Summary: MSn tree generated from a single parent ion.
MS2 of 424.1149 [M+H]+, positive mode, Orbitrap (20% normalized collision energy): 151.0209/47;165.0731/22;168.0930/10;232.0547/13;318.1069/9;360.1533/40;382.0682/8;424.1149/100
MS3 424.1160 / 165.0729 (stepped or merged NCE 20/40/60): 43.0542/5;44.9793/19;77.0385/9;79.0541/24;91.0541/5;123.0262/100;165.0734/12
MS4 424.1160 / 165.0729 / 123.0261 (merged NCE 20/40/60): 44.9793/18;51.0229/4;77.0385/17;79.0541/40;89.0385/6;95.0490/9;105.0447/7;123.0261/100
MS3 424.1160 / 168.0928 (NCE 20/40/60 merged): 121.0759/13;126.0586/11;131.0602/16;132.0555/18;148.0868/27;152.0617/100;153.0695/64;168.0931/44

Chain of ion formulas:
C19H23FN3O3S2+, minus C9H10FN3O3S gives C10H13S+, minus C3H6 gives C7H7S+
C19H23FN3O3S2+, minus C11H12O3S2 gives C8H11FN3+
formula	C19H22FN3O3S2
smiles	CC(C)Sc1ccc(CC(=O)Nc2cc3c(cc2F)N(C)S(=O)(=O)N3C)cc1
